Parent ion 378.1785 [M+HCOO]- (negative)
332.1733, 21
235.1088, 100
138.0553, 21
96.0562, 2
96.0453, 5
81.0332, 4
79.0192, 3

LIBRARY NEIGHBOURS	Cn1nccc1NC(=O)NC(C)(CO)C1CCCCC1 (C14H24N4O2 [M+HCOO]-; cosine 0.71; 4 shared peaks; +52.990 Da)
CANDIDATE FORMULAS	C16H23N5O3 (+0.6 ppm), C12H27F3N3O2P (+3.0 ppm), C11H23F4N5O2 (+4.5 ppm), C10H25F2N5O5 (-6.2 ppm), C16H28FNO3S (+8.7 ppm); 21 CHNOPSFCl formulas within 10 ppm
FORMULA	C16H23N5O3
RDBE	8
SMILES	Cn1cnnc1CC1(O)CCCN(CC(=O)NCc2ccco2)C1
NAME	N-[(furan-2-yl)methyl]-2-{3-hydroxy-3-[(4-methyl-4H-1,2,4-triazol-3-yl)methyl]piperidin-1-yl}acetamide
INSTRUMENT	Bruker timsTOF Pro 2
COLLISION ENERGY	stepped 20/40/60 eV
CCS	187.8
